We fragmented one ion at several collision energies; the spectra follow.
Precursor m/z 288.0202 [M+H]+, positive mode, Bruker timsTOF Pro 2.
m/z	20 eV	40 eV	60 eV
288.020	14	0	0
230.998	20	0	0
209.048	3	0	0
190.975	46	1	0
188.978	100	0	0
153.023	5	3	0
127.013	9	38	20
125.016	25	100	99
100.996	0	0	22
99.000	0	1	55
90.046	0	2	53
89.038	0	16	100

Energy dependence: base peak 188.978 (C7H6ClO2S+) at low CE -> 89.038 (C7H5+) at high CE.
{"fragments": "188.978 C7H6ClO2S+, 125.016 C7H6Cl+, 90.046 C7H6+, 89.038 C7H5+", "formula": "C10H10ClN3O3S", "smiles": "N(c1nonc1C)S(=O)(=O)c1ccc(C)c(Cl)c1"}
